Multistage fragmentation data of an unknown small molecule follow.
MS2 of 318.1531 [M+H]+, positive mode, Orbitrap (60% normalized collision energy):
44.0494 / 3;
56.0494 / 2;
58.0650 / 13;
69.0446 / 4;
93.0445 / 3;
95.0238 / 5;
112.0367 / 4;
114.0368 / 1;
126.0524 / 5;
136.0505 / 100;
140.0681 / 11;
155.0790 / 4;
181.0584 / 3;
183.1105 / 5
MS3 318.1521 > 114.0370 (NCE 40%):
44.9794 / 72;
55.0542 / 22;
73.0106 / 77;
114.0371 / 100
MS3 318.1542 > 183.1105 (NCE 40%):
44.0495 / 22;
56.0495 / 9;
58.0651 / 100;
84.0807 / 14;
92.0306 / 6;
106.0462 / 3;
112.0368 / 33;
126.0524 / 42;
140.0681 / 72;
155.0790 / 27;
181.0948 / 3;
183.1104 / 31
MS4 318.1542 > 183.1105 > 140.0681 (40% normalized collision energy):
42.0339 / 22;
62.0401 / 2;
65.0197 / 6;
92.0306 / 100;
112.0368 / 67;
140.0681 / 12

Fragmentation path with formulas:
C13H19F3N5O+ -(C6H5N3O)-> C7H14F3N2+ -(C2H5N)-> C5H9F3N+
Formula: C13H18F3N5O. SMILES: n1c(NC(=O)N2CCCN(CC(F)(F)F)CC2)ccnc1C.
